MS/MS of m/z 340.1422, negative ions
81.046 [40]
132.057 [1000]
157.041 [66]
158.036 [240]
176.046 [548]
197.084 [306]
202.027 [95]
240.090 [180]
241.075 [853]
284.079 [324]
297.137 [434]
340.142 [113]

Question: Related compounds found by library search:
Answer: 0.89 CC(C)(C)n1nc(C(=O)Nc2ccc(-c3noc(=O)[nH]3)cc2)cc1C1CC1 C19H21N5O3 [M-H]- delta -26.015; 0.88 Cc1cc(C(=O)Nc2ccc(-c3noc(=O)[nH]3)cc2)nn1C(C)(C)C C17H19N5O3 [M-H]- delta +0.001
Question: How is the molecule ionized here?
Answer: [M-H]-
Question: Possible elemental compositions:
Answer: C17H19N5O3 (+2.0 ppm), C12H17F2N9O (-8.6 ppm), C10H24N5O6P (+9.0 ppm), C14H20F5N3O (-9.3 ppm); 44 CHNOPSFCl formulas within 10 ppm
Question: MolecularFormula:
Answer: C17H19N5O3
Question: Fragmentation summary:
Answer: 284.079 C13H10N5O3-, 176.046 C8H6N3O2-, 132.057 C7H6N3-
Question: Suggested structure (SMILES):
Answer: Cc1cc(C(=O)Nc2cccc(-c3noc(=O)[nH]3)c2)nn1C(C)(C)C
Question: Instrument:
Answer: Bruker timsTOF Pro 2
Question: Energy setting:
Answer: 40 eV
Question: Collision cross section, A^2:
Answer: 192.4
